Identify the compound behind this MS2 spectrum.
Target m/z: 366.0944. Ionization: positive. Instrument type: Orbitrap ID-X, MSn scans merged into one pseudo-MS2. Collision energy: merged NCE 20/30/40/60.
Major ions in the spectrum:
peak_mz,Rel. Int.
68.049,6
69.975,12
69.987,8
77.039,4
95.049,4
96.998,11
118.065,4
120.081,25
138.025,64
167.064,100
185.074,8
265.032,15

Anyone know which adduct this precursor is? [M+H]+. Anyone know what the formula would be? C16H19N3O3S2. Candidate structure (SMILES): CCCc1nc(C)c(C(=O)NS(=O)(=O)N2CCc3ccccc32)s1.
